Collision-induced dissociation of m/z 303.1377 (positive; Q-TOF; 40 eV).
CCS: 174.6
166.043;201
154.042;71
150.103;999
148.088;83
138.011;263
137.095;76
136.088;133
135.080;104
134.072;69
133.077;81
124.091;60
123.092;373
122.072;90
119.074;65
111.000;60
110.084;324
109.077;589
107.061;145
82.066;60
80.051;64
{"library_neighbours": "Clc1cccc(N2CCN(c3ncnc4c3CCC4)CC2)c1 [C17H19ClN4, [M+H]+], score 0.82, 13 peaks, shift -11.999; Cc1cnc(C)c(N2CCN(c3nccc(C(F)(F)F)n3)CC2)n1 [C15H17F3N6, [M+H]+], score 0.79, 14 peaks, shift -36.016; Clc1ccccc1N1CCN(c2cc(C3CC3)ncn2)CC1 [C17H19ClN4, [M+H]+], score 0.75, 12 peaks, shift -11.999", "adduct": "[M+H]+", "candidate_formulas": "C21H18O2 (-0.8 ppm), C16H19ClN4 (+2.0 ppm), C13H25ClF2OS (+7.1 ppm), C11H25ClFN2O2P (-7.3 ppm); 41 CHNOPSFCl formulas within 10 ppm", "formula": "C16H19ClN4", "smiles": "Cc1cnc(C)c(N2CCN(c3cccc(Cl)c3)CC2)n1"}
